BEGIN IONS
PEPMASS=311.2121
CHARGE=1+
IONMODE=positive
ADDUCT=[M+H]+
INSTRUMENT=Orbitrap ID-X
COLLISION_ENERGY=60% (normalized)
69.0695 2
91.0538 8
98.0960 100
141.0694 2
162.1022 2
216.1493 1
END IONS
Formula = C20H26N2O
Fragments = 98.0960 C6H12N+, 91.0538 C7H7+
Smiles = c1ccc(COc2cccc(CNCC3CCNCC3)c2)cc1
